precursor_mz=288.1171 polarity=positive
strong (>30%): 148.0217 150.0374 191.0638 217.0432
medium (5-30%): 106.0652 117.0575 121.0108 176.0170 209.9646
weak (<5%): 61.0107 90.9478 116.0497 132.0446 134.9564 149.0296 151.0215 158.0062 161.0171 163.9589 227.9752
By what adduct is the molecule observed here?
[M+H]+
Formula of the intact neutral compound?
C15H17N3OS
Which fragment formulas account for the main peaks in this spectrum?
217.0432 C11H9N2OS+; 191.0638 C10H11N2S+; 132.0446 C8H6NO+
What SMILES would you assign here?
Cc1nc(-c2ccccc2NC(=O)NC2CCC2)cs1
MS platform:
Orbitrap ID-X
Energy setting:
merged NCE 15/20/60
